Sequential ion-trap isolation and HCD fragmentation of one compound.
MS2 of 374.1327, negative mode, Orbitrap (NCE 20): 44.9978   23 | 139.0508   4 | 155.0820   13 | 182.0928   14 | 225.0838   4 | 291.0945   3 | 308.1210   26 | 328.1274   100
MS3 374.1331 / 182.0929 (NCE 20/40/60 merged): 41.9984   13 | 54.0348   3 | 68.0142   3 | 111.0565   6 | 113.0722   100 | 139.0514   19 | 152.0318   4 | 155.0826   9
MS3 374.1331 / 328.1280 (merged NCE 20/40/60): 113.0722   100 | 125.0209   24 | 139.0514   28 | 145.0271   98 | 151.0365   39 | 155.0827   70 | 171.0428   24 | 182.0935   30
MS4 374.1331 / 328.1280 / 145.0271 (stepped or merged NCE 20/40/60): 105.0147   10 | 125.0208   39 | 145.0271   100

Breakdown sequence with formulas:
C16H19F3N3O4-, minus C8H7F3O2 gives C8H12N3O2-
C16H19F3N3O4-, minus CH2O2 gives C15H17F3N3O2-, minus C8H13N3O2 gives C7H4F3-
- What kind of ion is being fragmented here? [M+HCOO]-
- Write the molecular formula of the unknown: C15H18F3N3O2
- Enter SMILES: NC(CC(=O)NCC(=O)NC1CC1)Cc1cc(F)c(F)cc1F
